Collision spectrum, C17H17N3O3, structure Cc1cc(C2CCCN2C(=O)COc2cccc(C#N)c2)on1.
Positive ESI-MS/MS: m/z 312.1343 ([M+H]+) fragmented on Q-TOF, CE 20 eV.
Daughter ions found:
Tall (over 30%):
312.1343 [C17H18N3O3+]	136.0762 [C8H10NO+]
Medium (5 to 30%):
229.0975 [C13H13N2O2+]	201.1031 [C12H13N2O+]	124.0761 [C7H10NO+]
Short (up to 5%):
271.1074 [C15H15N2O3+]	153.1027 [C8H13N2O+]	243.1135 [C14H15N2O2+]	70.0651 [C4H8N+]	112.0759 [C6H10NO+]	165.1025 [C9H13N2O+]	132.0449 [C8H6NO+]
Collision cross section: 165.7
